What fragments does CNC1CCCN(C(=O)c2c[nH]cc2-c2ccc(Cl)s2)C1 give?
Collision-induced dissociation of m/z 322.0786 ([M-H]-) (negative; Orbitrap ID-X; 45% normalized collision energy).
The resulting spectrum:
# dominant (above 30% of base peak)
171.9856 [C9H2NOS-]
# intermediate (5-30%)
116.9799, 213.1024
# minor (below 5%)
143.9907 [C8H2NS-], 174.0012 [C9H4NOS-], 201.0122 [C10H5N2OS-], 203.0278 [C10H7N2OS-], 237.0899, 286.1011 [C15H16N3OS-]
